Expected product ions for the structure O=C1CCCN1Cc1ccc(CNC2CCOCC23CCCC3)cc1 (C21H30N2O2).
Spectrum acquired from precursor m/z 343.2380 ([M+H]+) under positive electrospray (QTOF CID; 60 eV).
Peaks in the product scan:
77.039[491],
79.055[445],
91.055[823],
93.071[354],
103.055[688],
105.070[999],
120.081[556],
131.079[324],
132.081[706],
160.112[452],
188.108[700]
